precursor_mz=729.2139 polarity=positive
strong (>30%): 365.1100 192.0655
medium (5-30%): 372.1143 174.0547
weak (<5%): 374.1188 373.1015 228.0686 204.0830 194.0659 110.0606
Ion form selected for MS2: [2M+H]+
What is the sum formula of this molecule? C18H15F3N2O3
Identify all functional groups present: amide, lactam, phenol, benzene ring, trifluoromethyl
Connectivity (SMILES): O=C(Nc1ccc(O)cc1)C1CC(=O)N(c2cccc(C(F)(F)F)c2)C1
Instrument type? Bruker timsTOF Pro 2
Which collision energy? 40 eV
Collision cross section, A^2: 261.9
